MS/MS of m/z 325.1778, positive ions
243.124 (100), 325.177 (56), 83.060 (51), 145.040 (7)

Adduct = [M+H]+
Formula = C17H20N6O
Fragments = 243.124 C13H15N4O+, 145.040 C8H5N2O+, 83.060 C4H7N2+
Groups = amide, tertiary amine, benzene ring, piperazine, imidazole, pyrazole
Smiles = CN1CCN(C(=O)c2cccc3cn[nH]c23)CC1c1nccn1C
Instrument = Bruker timsTOF Pro 2
Collision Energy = 20 eV
Ccs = 174.8
